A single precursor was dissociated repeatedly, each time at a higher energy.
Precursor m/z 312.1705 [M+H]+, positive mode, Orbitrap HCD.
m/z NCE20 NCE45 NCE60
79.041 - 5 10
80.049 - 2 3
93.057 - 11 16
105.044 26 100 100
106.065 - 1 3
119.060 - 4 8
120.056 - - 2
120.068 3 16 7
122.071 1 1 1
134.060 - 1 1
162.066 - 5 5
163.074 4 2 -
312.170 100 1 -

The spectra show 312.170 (C18H22N3O2+) as the strongest signal at low energy, with 105.044 (C6H5N2+) taking its place at high energy.
Key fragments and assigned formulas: 105.044 C6H5N2+; 79.041 C5H5N+
MolecularFormula: C18H21N3O2
Identity: 2-(2-tert-butylphenoxy)-N'-(4-pyridinylmethylene)acetohydrazide
What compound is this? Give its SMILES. CC(C)(C)c1ccccc1OCC(=O)NN=Cc1ccncc1
